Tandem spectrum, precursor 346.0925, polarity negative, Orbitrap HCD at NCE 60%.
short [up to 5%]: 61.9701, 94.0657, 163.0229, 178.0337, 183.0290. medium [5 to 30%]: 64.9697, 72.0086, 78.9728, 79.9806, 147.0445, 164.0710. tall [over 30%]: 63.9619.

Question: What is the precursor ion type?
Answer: [M-H]-
Question: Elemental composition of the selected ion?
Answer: C15H18F2NO4S-
Question: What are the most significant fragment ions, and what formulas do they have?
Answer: 164.0710 C9H10NO2-, 147.0445 C9H7O2-, 79.9806 H2NO2S-, 78.9728 HNO2S-, 72.0086 C2H2NO2-, 64.9697 HO2S-, 63.9619 O2S-
Question: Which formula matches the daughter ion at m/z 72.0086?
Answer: C2H2NO2-
Question: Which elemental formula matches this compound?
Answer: C15H19F2NO4S
Question: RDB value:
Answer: 6
Question: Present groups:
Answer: carboxylic acid; sulfonamide; benzene ring
Question: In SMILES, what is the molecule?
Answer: O=C(O)C(Cc1ccccc1)NS(=O)(=O)CC1CCCC1(F)F
